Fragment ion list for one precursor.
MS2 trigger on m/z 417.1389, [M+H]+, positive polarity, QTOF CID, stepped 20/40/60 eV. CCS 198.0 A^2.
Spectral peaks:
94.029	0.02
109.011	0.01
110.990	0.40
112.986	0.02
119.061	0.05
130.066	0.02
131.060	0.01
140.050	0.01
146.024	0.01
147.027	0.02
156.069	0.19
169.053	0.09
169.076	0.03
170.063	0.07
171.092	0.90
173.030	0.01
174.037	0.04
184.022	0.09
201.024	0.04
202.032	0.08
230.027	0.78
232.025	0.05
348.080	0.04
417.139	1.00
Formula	C23H20N4O2S
Smiles	O=C(Nc1cccc(C(=O)N2CCCC2c2nc3ccccc3[nH]2)c1)c1cccs1
Name	N-{3-[2-(1H-1,3-benzodiazol-2-yl)pyrrolidine-1-carbonyl]phenyl}thiophene-2-carboxamide
